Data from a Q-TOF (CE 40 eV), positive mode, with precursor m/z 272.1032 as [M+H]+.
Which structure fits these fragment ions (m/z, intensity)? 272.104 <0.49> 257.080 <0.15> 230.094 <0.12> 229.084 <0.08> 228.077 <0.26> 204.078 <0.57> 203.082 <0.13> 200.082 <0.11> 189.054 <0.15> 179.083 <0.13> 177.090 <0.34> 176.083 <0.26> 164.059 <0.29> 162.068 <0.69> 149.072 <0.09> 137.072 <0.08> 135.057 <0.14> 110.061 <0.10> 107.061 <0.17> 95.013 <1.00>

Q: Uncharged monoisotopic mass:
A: 271.0957
Q: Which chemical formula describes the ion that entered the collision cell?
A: C14H14N3O3+
Q: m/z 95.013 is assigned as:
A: C5H3O2+
Q: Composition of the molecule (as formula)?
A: C14H13N3O3
Q: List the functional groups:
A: amide, benzene ring, furan, imidazole
Q: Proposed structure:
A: Cn1c(=O)n(C)c2cc(NC(=O)c3ccco3)ccc21
